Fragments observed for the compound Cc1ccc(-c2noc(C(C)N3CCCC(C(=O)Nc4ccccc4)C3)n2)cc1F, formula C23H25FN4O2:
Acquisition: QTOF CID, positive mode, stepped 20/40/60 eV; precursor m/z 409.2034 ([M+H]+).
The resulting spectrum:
231.1499	100
110.0969	31
138.0919	9
409.2044	6
106.0655	4
82.0652	3
126.0918	2
Collision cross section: 208.5
